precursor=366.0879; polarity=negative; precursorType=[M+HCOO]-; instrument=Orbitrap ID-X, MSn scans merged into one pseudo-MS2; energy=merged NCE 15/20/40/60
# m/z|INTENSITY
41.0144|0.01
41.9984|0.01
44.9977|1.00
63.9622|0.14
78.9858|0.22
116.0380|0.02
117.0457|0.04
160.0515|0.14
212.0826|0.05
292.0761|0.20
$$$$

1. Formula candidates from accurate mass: C13H15N5O3S (+0.4 ppm), C21H11N3O (-1.6 ppm), C15H16ClF4N (-3.2 ppm); 34 CHNOPSFCl formulas within 5 ppm
2. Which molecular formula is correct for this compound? C13H15N5O3S
3. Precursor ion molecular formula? C14H16N5O5S-
4. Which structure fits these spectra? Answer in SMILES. O=S(C)(=O)C1CCN(C(=O)c2ccccc2-n2cnnn2)C1
